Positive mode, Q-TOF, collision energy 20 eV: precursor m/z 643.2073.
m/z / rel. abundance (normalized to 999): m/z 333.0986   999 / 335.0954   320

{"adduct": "[2M+Na]+", "formula": "C15H19ClN2O3"}
